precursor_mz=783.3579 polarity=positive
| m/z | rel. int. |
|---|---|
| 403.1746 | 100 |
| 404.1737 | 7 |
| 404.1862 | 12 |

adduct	[2M+Na]+
formula	C21H24N4O3
fragments	403.1746 C21H24N4NaO3+
instrument	Bruker timsTOF Pro 2
collision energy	20 eV
ccs	291.2
